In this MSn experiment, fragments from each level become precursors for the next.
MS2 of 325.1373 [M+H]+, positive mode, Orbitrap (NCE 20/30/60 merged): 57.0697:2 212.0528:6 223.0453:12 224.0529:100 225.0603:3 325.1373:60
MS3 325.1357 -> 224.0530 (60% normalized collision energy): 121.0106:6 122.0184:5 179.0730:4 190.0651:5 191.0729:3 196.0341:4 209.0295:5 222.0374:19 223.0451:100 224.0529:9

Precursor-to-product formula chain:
C19H21N2OS+ -(C5H11NO)-> C14H10NS+
FORMULA	C19H20N2OS
SMILES	C(NC(=O)CCCC)c1ccc(-c2nc3ccccc3s2)cc1
